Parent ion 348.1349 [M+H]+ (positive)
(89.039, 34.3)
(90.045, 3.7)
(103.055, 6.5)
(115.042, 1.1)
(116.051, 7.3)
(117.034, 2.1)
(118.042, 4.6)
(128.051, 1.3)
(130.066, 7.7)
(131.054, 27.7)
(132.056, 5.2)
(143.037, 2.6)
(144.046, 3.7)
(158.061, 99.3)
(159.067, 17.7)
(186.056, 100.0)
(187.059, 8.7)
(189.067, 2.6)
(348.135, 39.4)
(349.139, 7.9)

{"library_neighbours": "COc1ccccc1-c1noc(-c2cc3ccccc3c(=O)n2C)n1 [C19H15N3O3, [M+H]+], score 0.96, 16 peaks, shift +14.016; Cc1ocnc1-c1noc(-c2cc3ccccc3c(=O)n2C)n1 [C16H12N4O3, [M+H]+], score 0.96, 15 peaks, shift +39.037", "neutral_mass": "347.1270", "candidate_formulas": "C20H17N3O3 (+1.8 ppm), C12H18F5N3O3 (+2.3 ppm), C18H19F2N3S (+2.4 ppm), C17H24ClF2NS (-2.8 ppm), C10H23FN3O7P (+5.4 ppm); 74 CHNOPSFCl formulas within 10 ppm", "formula": "C20H17N3O3", "fragments": "158.061 C10H8NO+, 130.066 C9H8N+, 89.039 C7H5+", "smiles": "COCc1ccc(-c2noc(-c3cc4ccccc4c(=O)n3C)n2)cc1", "name": "3-{3-[4-(methoxymethyl)phenyl]-1,2,4-oxadiazol-5-yl}-2-methyl-1,2-dihydroisoquinolin-1-one", "instrument": "Bruker timsTOF Pro 2", "collision_energy": "stepped 20/40/60 eV", "ccs": "189.4"}
